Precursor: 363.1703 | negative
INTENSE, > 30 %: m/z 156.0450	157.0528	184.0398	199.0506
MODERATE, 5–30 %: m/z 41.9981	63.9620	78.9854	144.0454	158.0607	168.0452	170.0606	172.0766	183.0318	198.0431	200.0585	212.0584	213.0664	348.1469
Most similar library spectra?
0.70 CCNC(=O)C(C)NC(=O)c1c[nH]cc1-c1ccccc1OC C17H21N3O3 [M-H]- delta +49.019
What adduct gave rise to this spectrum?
[M-H]-
Possible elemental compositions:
C10H24F4N8S (-1.4 ppm), C19H28ClF3O (-1.4 ppm), C15H29FN4OS2 (+2.5 ppm), C22H24N2O3 (-3.1 ppm), C15H24N8OS (-4.9 ppm); 30 CHNOPSFCl formulas within 5 ppm
Molecular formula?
C22H24N2O3
Annotated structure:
CCOc1ccccc1CCNC(=O)C=Cc1c[nH]c2c(OC)cccc12
Instrument:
Orbitrap ID-X
CE:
NCE 60
